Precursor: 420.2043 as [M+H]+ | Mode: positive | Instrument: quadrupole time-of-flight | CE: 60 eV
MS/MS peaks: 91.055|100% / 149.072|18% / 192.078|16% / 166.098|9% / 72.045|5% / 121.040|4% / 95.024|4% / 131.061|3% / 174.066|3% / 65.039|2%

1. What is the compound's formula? C23H25N5O3
2. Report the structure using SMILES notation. CN(C)C(=O)c1ccnc(NC(=O)C2CCOC2c2ccnn2Cc2ccccc2)c1
